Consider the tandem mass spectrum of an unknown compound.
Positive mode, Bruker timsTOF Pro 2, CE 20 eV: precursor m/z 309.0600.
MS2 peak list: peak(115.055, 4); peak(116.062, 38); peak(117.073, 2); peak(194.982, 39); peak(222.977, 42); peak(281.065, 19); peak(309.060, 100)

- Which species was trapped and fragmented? [M+H]+
- What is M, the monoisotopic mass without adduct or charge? 308.0524
- What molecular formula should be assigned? C14H17BrN2O
- How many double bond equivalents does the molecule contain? 7
- Structure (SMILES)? C1CC1(C(=O)N1CCC(N)C1)c1cccc(Br)c1
